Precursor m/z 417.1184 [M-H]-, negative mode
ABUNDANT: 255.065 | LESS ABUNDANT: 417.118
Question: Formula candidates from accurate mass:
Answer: C21H22O9 (-1.7 ppm), C12H24F2N6O4S2 (-2.8 ppm), C14H27FN2O7S2 (+3.1 ppm); 111 CHNOPSFCl formulas within 5 ppm
Question: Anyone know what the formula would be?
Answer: C21H22O9
Question: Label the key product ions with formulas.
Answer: 255.065 C15H11O4-
Question: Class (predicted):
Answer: Flavonoid glycosides
Question: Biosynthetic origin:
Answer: Shikimates and Phenylpropanoids; Flavonoids
Question: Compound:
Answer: Liquiritin
Question: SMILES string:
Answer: O=C1CC(c2ccc(OC3OC(CO)C(O)C(O)C3O)cc2)Oc2cc(O)ccc21
Question: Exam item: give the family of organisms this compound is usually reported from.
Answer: Fabaceae
Question: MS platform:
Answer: Orbitrap ID-X
Question: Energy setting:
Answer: 20% (normalized)
